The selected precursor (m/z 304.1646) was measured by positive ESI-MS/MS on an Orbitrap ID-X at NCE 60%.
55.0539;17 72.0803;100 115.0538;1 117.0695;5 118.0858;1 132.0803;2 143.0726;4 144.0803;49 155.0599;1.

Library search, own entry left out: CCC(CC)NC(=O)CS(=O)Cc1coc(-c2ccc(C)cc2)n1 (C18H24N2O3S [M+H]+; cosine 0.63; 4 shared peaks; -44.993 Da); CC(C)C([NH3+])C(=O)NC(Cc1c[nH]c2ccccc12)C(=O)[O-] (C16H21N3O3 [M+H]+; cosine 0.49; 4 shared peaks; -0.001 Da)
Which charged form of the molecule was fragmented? [M+H]+
Q: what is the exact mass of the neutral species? 303.1583
Anyone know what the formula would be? C16H21N3O3
Determine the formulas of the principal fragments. 144.0803 C10H10N+, 143.0726 C10H9N+, 72.0803 C4H10N+, 55.0539 C4H7+
Annotated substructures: carboxylic acid, urea, benzene ring, indole
Structure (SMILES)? CC(C)C(NC(=O)NCCc1c[nH]c2ccccc12)C(=O)O
Give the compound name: N-{[2-(1H-indol-3-yl)ethyl]carbamoyl}-L-valine
